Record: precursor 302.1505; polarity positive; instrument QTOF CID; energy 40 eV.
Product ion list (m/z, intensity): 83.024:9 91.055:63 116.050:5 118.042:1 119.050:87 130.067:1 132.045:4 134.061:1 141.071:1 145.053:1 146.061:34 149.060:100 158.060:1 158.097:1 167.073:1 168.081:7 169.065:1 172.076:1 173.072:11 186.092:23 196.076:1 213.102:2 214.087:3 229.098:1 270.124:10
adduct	[M+H]+
neutral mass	301.1426
formula	C16H19N3O3
precursor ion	C16H20N3O3+
smiles	COCc1ccccc1C(=O)N1CCC(c2nc(C)no2)C1
